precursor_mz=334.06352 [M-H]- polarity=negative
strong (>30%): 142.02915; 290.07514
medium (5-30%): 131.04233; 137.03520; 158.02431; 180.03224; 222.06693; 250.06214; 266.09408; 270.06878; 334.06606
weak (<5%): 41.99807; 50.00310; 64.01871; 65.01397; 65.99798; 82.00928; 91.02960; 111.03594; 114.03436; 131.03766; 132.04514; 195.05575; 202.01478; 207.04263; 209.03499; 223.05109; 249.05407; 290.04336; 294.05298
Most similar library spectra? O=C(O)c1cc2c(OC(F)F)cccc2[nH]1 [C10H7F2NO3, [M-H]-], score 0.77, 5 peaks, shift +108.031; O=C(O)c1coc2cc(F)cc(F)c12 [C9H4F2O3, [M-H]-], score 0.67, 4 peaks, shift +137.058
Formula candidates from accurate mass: C12H24Cl2FNS2 (-1.0 ppm), C14H9N9S (+1.9 ppm), C15H11F2N3O4 (-2.9 ppm); 45 CHNOPSFCl formulas within 5 ppm
Provide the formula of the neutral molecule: C15H11F2N3O4
Precursor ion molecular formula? C15H10F2N3O4-
Determine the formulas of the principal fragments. 290.07514 C14H10F2N3O2-; 250.06214 C14H8N3O2-; 142.02915 C9H4NO-
SMILES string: Cn1ncc(C(=O)Nc2ccc3oc(C(=O)O)cc3c2)c1C(F)F
Instrument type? Orbitrap ID-X
CE: merged NCE 20/30/60
